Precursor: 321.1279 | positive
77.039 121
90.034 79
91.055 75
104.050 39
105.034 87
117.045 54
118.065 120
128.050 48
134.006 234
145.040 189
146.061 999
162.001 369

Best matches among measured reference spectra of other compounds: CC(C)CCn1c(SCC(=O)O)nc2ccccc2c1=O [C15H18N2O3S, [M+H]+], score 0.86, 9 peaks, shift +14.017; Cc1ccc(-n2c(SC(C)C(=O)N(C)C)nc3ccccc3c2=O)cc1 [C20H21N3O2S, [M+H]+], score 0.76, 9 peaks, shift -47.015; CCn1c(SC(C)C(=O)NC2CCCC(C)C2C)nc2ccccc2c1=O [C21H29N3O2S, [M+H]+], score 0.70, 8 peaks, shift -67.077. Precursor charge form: [M+H]+. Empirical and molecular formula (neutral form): C16H20N2O3S. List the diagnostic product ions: 77.039 = phenyl. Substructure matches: ester; methoxy; thioether; benzene ring; pyrimidine. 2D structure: COC(=O)C(C)Sc1nc2ccccc2c(=O)n1CC(C)C. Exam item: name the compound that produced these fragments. methyl 2-{[3-(2-methylpropyl)-4-oxo-3,4-dihydroquinazolin-2-yl]sulfanyl}propanoate. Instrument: Bruker timsTOF Pro 2. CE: 60 eV. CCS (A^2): 171.5.
